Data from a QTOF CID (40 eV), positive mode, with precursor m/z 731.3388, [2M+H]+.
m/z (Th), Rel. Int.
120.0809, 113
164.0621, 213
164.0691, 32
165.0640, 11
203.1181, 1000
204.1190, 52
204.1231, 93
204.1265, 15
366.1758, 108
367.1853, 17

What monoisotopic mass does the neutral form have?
365.1652
Elemental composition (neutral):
C20H20FN5O
Identify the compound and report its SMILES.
CC(Nc1ncnc2c(F)cccc12)c1ccc(NC(=O)NC2CC2)cc1
Name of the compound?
3-cyclopropyl-1-(4-{1-[(8-fluoroquinazolin-4-yl)amino]ethyl}phenyl)urea
